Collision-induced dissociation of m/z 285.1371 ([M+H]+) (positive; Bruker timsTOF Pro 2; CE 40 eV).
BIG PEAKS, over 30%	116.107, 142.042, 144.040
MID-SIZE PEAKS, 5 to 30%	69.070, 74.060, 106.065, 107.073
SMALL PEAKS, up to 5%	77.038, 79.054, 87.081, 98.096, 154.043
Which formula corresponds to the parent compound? C14H21ClN2O2
Enter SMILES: Cc1cccc(Cl)c1NC(=O)CNC(CO)C(C)C
